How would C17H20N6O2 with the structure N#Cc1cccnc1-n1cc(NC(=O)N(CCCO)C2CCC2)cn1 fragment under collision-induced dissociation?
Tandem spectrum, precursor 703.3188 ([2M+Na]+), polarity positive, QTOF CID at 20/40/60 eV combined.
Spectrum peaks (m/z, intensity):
>30%: 363.1543
5-30%: 234.0388
<5%: 181.0479	152.1057	120.0803
Collision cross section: 254.0
